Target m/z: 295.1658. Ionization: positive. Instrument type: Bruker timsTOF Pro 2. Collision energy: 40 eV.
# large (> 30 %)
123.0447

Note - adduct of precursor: [M+H]+
Monoisotopic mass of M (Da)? 294.1580
Write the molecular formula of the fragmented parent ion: C15H23N2O4+
Which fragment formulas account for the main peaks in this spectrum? 123.0447 C7H7O2+
Fragment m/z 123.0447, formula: C7H7O2+
Mass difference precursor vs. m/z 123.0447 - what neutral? C8H16N2O2
Suggest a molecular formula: C15H22N2O4
Degree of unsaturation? 6
What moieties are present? amide, carbamate, furan
Proposed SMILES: CCOC(=O)NC(CNC(=O)c1ccc(CC)o1)C1CC1
